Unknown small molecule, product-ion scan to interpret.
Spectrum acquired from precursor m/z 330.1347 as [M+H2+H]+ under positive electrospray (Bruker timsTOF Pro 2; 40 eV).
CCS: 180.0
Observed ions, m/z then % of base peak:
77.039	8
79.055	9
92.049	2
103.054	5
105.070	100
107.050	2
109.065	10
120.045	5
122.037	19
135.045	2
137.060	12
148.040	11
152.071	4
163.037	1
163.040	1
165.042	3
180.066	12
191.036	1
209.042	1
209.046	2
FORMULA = C16H14FN5O2
SMILES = Cn1nc(C(=O)N2CC(c3ccccc3F)C2)c2nc[nH]c(=O)c21
